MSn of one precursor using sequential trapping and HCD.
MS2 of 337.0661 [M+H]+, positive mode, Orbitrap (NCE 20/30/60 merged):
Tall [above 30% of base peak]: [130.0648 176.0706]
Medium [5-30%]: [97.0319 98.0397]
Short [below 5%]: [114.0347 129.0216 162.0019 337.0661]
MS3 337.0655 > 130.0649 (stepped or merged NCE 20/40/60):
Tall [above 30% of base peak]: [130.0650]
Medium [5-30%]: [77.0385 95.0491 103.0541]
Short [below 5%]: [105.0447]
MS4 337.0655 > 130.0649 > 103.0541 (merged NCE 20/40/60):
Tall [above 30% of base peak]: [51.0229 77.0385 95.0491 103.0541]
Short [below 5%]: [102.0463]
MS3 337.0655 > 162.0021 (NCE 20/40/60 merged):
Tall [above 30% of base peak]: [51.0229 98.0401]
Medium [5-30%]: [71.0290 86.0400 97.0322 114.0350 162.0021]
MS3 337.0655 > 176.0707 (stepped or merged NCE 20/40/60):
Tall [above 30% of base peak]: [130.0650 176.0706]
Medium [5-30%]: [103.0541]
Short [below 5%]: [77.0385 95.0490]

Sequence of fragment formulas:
C15H14FN2O4S+ -(C6H6FNO4S)-> C9H8N+ -(CHN)-> C8H7+
C15H14FN2O4S+ -(C10H9NO2)-> C5H5FNO2S+
C15H14FN2O4S+ -(C5H4FNO2S)-> C10H10NO2+
{"formula": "C15H13FN2O4S", "smiles": "O=C(O)C1Cc2ccccc2CN1S(=O)(=O)c1cncc(F)c1"}
